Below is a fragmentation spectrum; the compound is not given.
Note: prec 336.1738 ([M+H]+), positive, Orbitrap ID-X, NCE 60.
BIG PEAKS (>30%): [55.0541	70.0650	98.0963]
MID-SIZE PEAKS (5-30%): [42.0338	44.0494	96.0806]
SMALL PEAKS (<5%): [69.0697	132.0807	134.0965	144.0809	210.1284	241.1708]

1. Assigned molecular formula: C17H25N3O2S
2. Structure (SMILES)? CNS(=O)(=O)CCc1ccc2[nH]cc(C3CCN(C)CC3)c2c1
3. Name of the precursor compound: naratriptan
